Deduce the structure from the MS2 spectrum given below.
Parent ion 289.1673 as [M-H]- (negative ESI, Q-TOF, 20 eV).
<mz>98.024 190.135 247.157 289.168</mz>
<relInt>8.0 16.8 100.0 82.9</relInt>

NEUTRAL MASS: 290.1743
PRECURSOR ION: C15H21N4O2-
FRAGMENTS: 247.157 C13H19N4O-; 190.135 C11H16N3-; 98.024 C4H4NO2-
NEUTRAL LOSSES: C2H2O (ketene) to 247.157
FORMULA: C15H22N4O2
RDBE: 7
GROUPS: amide, pyridine, piperidine
SMILES: CC(=O)NCC(=O)Nc1cnc(N2CCCCC2)c(C)c1
